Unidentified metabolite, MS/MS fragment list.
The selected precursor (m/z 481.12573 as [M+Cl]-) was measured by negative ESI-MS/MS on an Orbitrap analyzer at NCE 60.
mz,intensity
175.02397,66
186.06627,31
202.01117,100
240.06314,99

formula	C22H21F3N4O3
groups	amide, methoxy, benzene ring, piperidine, furan, trifluoromethyl
smiles	COc1ccc(C(F)(F)F)cc1NC(=O)C1CCCN(c2ccc(-c3ccco3)nn2)C1
